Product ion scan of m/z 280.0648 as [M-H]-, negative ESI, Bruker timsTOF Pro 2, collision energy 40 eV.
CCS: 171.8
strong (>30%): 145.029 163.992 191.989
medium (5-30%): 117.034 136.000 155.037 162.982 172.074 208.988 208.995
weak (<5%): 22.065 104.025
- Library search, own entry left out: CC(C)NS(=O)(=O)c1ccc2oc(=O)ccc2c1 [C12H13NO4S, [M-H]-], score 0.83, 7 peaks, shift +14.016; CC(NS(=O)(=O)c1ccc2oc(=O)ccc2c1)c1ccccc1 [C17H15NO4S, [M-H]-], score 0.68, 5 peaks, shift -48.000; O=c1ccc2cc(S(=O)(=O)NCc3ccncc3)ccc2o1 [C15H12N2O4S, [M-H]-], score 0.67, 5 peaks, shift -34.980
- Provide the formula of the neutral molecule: C13H15NO4S
- What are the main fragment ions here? 208.988 C9H5O4S-; 163.992 C8H4O2S-; 145.029 C9H5O2-
- Report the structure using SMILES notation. CC(C)CNS(=O)(=O)c1ccc2oc(=O)ccc2c1
- Assigned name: N-(2-methylpropyl)-2-oxo-2H-chromene-6-sulfonamide
